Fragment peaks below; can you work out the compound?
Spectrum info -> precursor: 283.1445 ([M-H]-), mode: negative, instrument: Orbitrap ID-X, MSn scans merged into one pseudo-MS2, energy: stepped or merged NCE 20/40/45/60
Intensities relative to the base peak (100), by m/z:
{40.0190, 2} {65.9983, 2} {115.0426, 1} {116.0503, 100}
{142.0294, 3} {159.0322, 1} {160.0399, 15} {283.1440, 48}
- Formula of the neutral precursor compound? C17H20N2O2
- IHD? 9
- What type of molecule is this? Organoheterocyclic compounds > Indoles and derivatives > Indolecarboxylic acids and derivatives
- Elucidated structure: CN1C2CCC1CC(OC(=O)c1c[nH]c3ccccc13)C2
- Compound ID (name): tropisetron
